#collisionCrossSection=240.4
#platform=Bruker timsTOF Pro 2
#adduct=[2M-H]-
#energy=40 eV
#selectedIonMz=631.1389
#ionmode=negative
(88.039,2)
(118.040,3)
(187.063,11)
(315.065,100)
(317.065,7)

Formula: C15H13ClN4O2
Smiles: N#Cc1ccc(NCCNC(=O)c2cc(O)ccc2Cl)nc1
